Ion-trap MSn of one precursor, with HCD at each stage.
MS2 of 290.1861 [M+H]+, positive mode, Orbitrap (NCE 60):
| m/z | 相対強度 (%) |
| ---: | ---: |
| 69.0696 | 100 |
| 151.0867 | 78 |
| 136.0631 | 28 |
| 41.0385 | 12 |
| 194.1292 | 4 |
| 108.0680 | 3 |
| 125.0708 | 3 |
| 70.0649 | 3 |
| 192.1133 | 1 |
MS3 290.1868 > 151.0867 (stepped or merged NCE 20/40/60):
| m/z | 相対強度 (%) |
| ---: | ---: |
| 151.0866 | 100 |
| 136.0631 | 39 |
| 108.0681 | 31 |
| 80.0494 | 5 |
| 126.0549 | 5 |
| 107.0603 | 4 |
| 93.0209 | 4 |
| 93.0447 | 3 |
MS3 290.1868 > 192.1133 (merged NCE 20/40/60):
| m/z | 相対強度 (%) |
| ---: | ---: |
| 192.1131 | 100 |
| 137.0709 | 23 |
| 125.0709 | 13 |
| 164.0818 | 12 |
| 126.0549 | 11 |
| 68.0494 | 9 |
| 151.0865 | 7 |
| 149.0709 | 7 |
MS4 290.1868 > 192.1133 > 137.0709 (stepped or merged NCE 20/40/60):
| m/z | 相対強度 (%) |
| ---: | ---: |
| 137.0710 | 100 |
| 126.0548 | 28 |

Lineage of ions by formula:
C16H24N3O2+ -(C8H13NO)-> C8H11N2O+
C16H24N3O2+ -(C6H10O)-> C10H14N3O+ -(C3H5N)-> C7H9N2O+
Q: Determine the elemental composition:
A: C16H23N3O2
Q: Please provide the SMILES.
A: COc1ccc(N2CCN(C(=O)C3CCCC3)CC2)nc1
